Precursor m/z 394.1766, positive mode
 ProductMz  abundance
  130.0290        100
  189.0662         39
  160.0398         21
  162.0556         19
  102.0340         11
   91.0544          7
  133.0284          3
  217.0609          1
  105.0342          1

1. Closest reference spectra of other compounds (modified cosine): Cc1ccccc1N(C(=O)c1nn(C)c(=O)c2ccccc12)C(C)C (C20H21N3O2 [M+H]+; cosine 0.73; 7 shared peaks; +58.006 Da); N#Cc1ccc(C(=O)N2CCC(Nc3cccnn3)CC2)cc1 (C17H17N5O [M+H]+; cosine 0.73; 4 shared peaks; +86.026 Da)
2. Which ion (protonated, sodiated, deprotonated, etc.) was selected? [M+H]+
3. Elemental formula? C22H23N3O4
4. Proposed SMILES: COC(=O)c1nn(CC(=O)NC(C)CCc2ccccc2)c(=O)c2ccccc12
5. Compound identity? methyl 4-oxo-3-{[(4-phenylbutan-2-yl)carbamoyl]methyl}-3,4-dihydrophthalazine-1-carboxylate
6. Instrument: Bruker timsTOF Pro 2
7. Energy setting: 60 eV
8. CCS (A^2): 264.2
